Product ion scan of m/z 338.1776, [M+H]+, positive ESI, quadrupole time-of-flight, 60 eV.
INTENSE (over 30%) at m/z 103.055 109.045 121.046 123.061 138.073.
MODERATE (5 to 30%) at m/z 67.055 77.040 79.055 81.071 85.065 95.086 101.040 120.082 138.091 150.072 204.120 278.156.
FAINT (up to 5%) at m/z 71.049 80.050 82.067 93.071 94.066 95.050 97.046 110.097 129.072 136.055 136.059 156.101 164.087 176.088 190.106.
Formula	C18H24FNO4
Smiles	COC(C)(C(=O)N1CCC(CCC(=O)O)CC1)c1ccccc1F
